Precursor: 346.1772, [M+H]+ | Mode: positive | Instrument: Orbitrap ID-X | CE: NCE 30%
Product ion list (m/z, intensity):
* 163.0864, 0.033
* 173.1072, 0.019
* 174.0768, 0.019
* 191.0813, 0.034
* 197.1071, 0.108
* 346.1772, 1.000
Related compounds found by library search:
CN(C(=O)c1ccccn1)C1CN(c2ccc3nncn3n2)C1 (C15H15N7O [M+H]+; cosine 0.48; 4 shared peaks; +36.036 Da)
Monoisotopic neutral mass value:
345.1702
Elemental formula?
C19H19N7
Degree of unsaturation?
14
Key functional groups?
benzene ring, pyridine
Structure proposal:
Cc1cc(N(C)C2CN(c3ccc4nncn4n3)C2)c2ccccc2n1
